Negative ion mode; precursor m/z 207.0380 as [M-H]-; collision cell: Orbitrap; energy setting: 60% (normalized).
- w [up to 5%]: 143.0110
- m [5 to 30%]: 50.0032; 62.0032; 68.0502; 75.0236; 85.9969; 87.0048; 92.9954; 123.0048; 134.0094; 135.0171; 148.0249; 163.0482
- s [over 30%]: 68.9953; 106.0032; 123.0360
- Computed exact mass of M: 208.0460
- Molecular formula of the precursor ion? C7H6F3N2O2-
- Neutral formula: C7H7F3N2O2
- What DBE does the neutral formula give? 4
- Functional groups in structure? carboxylic acid, pyrazole, trifluoromethyl
- What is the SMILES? CCn1cc(C(=O)O)c(C(F)(F)F)n1
